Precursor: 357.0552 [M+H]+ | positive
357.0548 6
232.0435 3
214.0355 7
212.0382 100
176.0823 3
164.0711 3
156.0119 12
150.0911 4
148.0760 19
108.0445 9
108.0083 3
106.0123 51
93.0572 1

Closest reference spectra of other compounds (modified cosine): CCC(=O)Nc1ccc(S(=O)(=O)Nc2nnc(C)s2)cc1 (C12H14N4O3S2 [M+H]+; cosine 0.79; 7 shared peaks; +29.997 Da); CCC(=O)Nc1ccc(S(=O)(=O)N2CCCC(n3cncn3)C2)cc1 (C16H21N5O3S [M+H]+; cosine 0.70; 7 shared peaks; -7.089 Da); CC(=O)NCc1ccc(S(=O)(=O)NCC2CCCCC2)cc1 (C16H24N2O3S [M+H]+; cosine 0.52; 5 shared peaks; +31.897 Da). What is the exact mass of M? 356.0476. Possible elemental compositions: C12H15F3N2O3S2 (+0.9 ppm), C12H13ClF4N4S (-1.8 ppm), C13H16Cl2F2N2O3 (-7.5 ppm); 149 CHNOPSFCl formulas within 10 ppm. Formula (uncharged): C12H15F3N2O3S2. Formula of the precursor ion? C12H16F3N2O3S2+. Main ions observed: 212.0382 C9H10NO3S+; 156.0119 C6H6NO2S+; 150.0911 C9H12NO+; 148.0760 C9H10NO+; 106.0123 C3H5FNS+. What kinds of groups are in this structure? amide; sulfonamide; thioether; benzene ring; trifluoromethyl. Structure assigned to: N-[4-({2-[(trifluoromethyl)sulfanyl]ethyl}sulfamoyl)phenyl]propanamide. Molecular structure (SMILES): CCC(=O)Nc1ccc(S(=O)(=O)NCCSC(F)(F)F)cc1. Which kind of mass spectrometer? Bruker timsTOF Pro 2. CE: 20 eV. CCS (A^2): 174.1.
